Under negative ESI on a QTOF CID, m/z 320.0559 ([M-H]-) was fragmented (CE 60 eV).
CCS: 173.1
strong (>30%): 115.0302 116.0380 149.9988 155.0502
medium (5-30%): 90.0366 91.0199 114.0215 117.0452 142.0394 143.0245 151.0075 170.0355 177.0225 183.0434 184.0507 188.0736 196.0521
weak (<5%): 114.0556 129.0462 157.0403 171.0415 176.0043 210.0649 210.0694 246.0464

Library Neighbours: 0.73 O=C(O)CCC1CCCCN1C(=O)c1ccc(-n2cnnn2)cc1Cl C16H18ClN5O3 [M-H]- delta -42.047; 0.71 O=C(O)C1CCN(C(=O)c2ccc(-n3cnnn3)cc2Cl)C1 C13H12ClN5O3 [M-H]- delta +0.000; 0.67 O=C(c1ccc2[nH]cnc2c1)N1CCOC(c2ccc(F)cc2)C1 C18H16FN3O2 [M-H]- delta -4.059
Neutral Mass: 321.0629
Formula: C13H12ClN5O3
Groups: carboxylic acid, amide, benzene ring, pyrrolidine, aryl chloride
Smiles: O=C(O)C1CCCN1C(=O)c1ccc(-n2cnnn2)cc1Cl
